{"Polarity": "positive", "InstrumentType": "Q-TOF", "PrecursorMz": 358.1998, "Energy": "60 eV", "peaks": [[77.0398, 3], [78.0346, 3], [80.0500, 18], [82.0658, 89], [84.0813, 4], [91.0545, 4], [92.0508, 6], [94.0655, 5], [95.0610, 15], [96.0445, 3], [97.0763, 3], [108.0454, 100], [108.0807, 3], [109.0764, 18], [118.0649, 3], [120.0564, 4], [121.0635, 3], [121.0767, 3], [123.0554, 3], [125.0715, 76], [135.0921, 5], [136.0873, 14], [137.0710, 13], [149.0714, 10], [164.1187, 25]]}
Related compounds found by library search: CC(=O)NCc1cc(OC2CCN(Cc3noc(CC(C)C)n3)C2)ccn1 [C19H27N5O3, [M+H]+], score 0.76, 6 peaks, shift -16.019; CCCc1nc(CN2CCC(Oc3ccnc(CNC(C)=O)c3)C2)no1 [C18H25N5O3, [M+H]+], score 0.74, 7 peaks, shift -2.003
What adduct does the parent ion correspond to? [M+H]+
Possible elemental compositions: C15H32ClNO6 (+2.0 ppm), C19H26F3NO2 (+2.7 ppm), C17H23N7O2 (+3.4 ppm), C14H27ClF3N5 (+5.1 ppm), C16H33ClFNO2S (+5.8 ppm); 43 CHNOPSFCl formulas within 10 ppm
What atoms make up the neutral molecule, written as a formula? C17H23N7O2
MS2 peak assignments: 164.1187 C9H14N3+, 137.0710 C7H9N2O+, 125.0715 C6H9N2O+, 109.0764 C6H9N2+, 108.0454 C6H6NO+, 95.0610 C5H7N2+, 82.0658 C5H8N+, 80.0500 C5H6N+
Please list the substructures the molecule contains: amide, tertiary amine, pyridine, pyrrolidine
Top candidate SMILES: c1(CN2CCC(Oc3ccnc(CNC(C)=O)c3)C2)nnnn1C1CC1
